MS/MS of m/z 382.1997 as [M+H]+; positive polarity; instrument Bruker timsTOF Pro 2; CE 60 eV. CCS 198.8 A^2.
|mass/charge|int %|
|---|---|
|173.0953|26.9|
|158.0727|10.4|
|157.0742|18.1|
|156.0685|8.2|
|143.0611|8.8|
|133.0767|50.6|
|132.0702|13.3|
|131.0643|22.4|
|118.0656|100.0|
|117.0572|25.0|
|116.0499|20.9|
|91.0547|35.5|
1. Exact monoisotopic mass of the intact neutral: 381.1913
2. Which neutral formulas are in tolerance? C19H23N7O2 (+2.9 ppm), C23H27NO4 (-4.2 ppm), C13H28FN7O3S (-9.0 ppm); 56 CHNOPSFCl formulas within 10 ppm
3. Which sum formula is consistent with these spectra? C19H23N7O2
4. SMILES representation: Cc1ccc(-c2nnn(Cc3nc(CC(=O)NC4CCCCC4)no3)n2)cc1
